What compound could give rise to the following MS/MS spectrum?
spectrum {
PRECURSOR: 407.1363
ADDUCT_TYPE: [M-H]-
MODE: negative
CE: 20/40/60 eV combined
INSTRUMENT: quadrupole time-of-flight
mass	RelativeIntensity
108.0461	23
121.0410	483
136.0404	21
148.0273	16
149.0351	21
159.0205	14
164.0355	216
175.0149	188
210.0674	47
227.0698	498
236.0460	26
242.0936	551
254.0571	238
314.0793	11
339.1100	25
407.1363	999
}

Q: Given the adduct [M-H]-, what is the neutral mass? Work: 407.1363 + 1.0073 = 408.1436 Da.
Only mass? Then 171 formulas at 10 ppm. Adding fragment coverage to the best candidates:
C12H22FN8O5P +0.2 ppm, 100%
C21H20N4O5 +0.5 ppm, 100%
C12H22F2N10S2 -0.6 ppm, 100%
C14H20N10O3S -1.2 ppm, 100%
C11H18F2N10O5 +1.5 ppm, 100%
Candidate C21H20N4O5 preferred (+0.5 ppm, RDBE 14); candidates such as C12H22F2N10S2 achieve the same coverage only with more heteroatom kinds.
Product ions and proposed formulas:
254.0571 C13H8N3O3-, loss of C8H11NO2
242.0936 C13H12N3O2-, loss of C8H7NO3
210.0674 C12H8N3O-, loss of C9H11NO4
164.0355 C8H6NO3-, loss of C13H13N3O2
121.0410 C6H5N2O-, loss of C15H14N2O4
On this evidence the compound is N-(4-{2-[(furan-3-yl)formamido]propanamido}-2-methoxyphenyl)pyridine-3-carboxamide (C21H20N4O5), SMILES COc1cc(NC(=O)C(C)NC(=O)c2ccoc2)ccc1NC(=O)c1cccnc1.
Can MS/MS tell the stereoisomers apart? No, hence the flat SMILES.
